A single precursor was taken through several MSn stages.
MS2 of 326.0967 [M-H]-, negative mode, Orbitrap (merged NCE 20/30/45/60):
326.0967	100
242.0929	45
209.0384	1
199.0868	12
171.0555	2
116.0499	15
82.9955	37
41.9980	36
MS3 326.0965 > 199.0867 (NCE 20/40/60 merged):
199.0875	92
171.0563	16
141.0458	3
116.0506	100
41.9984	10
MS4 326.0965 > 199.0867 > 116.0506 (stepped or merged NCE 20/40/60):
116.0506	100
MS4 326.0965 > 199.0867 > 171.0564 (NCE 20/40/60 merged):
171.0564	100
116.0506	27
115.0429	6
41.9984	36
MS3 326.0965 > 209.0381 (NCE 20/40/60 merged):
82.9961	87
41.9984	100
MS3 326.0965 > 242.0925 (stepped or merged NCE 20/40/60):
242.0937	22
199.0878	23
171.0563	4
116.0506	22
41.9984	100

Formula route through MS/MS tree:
C17H16N3O2S- -(C5H5NOS)-> C12H11N2O- -(C4H5NO)-> C8H6N-
C17H16N3O2S- -(C5H5NOS)-> C12H11N2O- -(C2H4)-> C10H7N2O-
C17H16N3O2S- -(C8H7N)-> C9H9N2O2S-
C17H16N3O2S- -(C4H4S)-> C13H12N3O2-
Question: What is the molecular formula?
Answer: C17H17N3O2S
Question: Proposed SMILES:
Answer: O=C(NCCCNC(=O)c1cccs1)c1cc2ccccc2[nH]1
